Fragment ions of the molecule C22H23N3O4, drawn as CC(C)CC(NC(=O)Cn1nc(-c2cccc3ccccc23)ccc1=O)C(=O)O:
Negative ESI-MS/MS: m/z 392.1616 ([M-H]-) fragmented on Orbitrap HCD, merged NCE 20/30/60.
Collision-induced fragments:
mid-size peaks [5 to 30%]: 41.9979 [CNO-]; 82.0164; 82.0654 [C5H8N-]; 84.0810 [C5H10N-]; 113.0599 [C6H9O2-]; 141.1023; 192.0804; 208.0753; 221.0705 [C14H9N2O-]; 235.0860 [C15H11N2O-]; 248.1429
big peaks [over 30%]: 130.0863 [C6H12NO2-]; 139.0866; 156.0654 [C7H10NO3-]; 207.0674; 392.1596 [C22H22N3O4-]
